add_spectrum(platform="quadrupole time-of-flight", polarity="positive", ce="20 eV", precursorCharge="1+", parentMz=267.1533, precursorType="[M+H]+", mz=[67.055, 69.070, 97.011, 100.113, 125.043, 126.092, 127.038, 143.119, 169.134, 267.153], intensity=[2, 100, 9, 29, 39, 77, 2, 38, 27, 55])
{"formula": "C14H22N2OS", "smiles": "CC(Cc1ccsc1)NC(=O)N(C)CC1CCC1"}
